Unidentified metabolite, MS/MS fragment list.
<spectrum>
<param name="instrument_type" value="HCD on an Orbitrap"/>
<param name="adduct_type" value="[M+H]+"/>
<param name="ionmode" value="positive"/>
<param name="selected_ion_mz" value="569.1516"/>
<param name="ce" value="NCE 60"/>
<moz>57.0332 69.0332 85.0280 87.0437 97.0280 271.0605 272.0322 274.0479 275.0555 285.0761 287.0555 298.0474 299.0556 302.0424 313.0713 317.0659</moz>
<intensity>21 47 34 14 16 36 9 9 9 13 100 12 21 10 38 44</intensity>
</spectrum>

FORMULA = C25H28O15
SMILES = COc1cc2c(=O)c3c(O)c(C4OC(COC5OCC(O)(CO)C5O)C(O)C(O)C4O)c(O)cc3oc2cc1O
NAME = Polygalaxanthone III
REPORTED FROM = Polygala tenuifolia, Polygala sibirica
